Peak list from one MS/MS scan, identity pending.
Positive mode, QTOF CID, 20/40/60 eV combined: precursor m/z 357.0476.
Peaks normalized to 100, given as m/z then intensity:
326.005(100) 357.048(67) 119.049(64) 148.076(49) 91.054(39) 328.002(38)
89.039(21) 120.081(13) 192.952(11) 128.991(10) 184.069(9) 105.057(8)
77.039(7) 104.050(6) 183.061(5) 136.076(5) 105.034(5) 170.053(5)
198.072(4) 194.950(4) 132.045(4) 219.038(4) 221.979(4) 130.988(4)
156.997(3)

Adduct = [M+H]+
Formula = C15H14ClFN2O3S
Groups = amide; sulfonamide; benzene ring; aryl fluoride; aryl chloride
Smiles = N(C)C(=O)c1cccc(CNS(=O)(=O)c2cccc(Cl)c2F)c1
